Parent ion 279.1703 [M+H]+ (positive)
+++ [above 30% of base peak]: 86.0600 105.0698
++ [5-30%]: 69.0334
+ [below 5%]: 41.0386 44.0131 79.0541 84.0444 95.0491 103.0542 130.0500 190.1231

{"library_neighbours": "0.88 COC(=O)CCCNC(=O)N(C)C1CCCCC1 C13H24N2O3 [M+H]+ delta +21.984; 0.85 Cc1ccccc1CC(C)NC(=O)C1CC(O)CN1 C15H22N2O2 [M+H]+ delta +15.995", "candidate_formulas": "C15H22N2O3 (-0.1 ppm), C8H22N8OS (-2.5 ppm), C10H23ClN6O (+3.0 ppm), C12H23FN2O4 (-4.2 ppm); 6 CHNOPSFCl formulas within 5 ppm", "formula": "C15H22N2O3", "fragments": "190.1231 C12H16NO+, 105.0698 C8H9+, 86.0600 C4H8NO+, 79.0541 C6H7+, 69.0334 C4H5O+", "class": "Amino acids, peptides, and analogues", "name": "santacruzamate A", "smiles": "CCOC(=O)NCCCC(=O)NCCc1ccccc1", "instrument": "Orbitrap ID-X", "collision_energy": "NCE 60"}
